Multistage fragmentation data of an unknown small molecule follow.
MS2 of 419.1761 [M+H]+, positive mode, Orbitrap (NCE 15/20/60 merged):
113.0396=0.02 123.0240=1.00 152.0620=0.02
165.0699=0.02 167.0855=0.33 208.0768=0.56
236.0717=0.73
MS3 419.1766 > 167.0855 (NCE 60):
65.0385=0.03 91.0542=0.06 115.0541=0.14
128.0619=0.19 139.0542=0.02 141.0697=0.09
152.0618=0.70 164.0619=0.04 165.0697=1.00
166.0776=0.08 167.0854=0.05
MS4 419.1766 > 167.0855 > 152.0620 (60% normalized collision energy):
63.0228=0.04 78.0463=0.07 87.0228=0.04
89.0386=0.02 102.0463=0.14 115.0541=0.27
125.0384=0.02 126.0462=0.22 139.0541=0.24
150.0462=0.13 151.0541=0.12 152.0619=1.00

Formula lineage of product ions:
C25H24FN2O3+ -(C12H13FN2O3)-> C13H11+ -(CH3)-> C12H8+
{"formula": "C25H23FN2O3", "smiles": "C(NC(=O)C1CC(O)CN1C(=O)c1ccc(F)cc1)c1ccc(-c2ccccc2)cc1"}
